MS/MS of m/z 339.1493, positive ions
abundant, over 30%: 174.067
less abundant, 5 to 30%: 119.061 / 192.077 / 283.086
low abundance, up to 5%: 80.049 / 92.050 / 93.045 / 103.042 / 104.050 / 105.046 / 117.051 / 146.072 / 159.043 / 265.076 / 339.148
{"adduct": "[M+H]+", "neutral_mass": "338.1413", "candidate_formulas": "C15H22N4O3S (+2.3 ppm), C14H26O7S (+6.2 ppm), C15H25ClF2N2S (+7.5 ppm); 53 CHNOPSFCl formulas within 10 ppm", "formula": "C15H22N4O3S", "groups": "amide, sulfone, pyrazole", "smiles": "O=S(=O)(CCNC(=O)c1cnn(C)c1-n1cccc1)C(C)(C)C", "instrument": "Bruker timsTOF Pro 2", "collision_energy": "stepped 20/40/60 eV", "ccs": "176.3"}
